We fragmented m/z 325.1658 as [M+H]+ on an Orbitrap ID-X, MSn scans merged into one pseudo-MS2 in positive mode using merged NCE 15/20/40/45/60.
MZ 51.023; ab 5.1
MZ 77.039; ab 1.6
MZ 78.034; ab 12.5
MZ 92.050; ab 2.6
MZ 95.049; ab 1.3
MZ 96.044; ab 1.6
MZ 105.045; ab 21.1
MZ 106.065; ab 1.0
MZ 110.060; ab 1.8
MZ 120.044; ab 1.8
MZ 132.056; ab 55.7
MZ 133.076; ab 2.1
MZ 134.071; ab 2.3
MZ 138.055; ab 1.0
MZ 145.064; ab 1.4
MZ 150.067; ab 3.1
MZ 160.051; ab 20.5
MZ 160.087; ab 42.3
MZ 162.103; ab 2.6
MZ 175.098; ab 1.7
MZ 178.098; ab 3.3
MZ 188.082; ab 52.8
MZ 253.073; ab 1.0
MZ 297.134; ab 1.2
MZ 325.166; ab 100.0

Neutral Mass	324.1586
Formula	C18H20N4O2
Smiles	CCOc1cccc(NC(=O)c2cc3cnn(CC)c3nc2C)c1
